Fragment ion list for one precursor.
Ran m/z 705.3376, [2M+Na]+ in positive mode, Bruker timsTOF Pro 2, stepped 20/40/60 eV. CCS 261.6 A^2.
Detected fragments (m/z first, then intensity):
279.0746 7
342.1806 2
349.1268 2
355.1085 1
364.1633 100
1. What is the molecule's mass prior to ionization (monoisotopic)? 341.1739
2. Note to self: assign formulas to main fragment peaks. 364.1633 C19H23N3NaO3+; 279.0746 C14H12N2NaO3+
3. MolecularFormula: C19H23N3O3
4. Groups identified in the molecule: amide; urea; benzene ring; pyrrolidine; furan
5. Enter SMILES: CC1CCN(C(=O)NCc2cccc(C(=O)NCc3ccco3)c2)C1
